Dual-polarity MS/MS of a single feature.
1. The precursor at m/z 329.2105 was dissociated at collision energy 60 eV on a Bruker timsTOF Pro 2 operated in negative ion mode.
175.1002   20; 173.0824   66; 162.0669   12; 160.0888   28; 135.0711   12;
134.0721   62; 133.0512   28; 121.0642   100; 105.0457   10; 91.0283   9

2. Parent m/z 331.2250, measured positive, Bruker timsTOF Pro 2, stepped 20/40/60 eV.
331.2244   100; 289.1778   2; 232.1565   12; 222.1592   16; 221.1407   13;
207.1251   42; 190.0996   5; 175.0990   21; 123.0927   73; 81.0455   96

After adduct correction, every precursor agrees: 330.2178 from 329.2105 as [M-H]-; 330.2177 from 331.2250 as [M+H]+.
{"formula": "C17H26N6O", "fragments": "from the [M+H]+ precursor, 222.1592 C12H20N3O+, 207.1251 C10H15N4O+, 175.0990 C9H11N4+, 123.0927 C7H11N2+, 81.0455 C4H5N2+", "smiles": "COC1CC(c2nc(C3CC3)n[nH]2)N(Cc2ccnn2C(C)C)C1"}
